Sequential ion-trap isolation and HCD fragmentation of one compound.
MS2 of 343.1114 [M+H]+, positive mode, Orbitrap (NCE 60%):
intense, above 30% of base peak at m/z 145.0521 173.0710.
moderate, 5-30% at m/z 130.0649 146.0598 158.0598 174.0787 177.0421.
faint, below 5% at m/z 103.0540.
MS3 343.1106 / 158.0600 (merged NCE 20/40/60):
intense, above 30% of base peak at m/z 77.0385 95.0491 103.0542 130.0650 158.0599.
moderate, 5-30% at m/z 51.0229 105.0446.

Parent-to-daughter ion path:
C18H19N2O3S+, minus C8H11NO2S gives C10H8NO+
{"formula": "C18H18N2O3S", "smiles": "Cc1ccc(S(=O)(=O)NCc2cncc(-c3ccco3)c2)cc1C"}
